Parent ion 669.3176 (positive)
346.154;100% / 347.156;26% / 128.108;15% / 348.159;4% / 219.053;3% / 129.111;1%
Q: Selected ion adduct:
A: [2M+Na]+
Q: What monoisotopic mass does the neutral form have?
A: 323.1634
Q: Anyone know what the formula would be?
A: C19H21N3O2
Q: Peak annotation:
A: 346.154 C19H21N3NaO2+; 128.108 C7H14NO+
Q: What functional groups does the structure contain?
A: alcohol; tertiary amine; benzene ring; pyrrolidine
Q: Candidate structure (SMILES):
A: CC1CN(C(C)c2nnc(-c3ccc4ccccc4c3)o2)CC1O
Q: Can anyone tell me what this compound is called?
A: 4-methyl-1-{1-[5-(naphthalen-2-yl)-1,3,4-oxadiazol-2-yl]ethyl}pyrrolidin-3-ol
Q: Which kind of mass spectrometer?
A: Bruker timsTOF Pro 2
Q: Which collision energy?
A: 20/40/60 eV combined
Q: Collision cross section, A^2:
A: 255.8
